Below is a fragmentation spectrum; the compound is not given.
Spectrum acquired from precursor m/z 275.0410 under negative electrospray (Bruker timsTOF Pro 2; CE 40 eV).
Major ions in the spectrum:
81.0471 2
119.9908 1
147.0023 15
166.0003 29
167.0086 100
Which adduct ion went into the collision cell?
[M-H]-
Formula, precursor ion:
C12H8FN4OS-
How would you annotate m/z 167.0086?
C7H4FN2S-
Elemental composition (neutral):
C12H9FN4OS
Unsaturation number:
10
2D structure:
Cn1cc(C(=O)Nc2nc3ccc(F)cc3s2)cn1
